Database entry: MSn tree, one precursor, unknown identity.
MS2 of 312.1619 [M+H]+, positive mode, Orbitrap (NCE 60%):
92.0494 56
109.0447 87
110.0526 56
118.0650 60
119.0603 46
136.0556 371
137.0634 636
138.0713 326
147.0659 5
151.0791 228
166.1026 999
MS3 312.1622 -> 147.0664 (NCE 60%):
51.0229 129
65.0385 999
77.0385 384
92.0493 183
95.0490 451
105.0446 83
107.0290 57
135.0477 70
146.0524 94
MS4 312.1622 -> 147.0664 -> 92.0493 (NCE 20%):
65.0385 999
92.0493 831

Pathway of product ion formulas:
C17H19FN5+ -(C10H12FN)-> C7H7N4+ -(CHN3)-> C6H6N+
FORMULA	C17H18FN5
SMILES	C(C)c1cc(NC(C)c2nnnn2-c2ccccc2)ccc1F
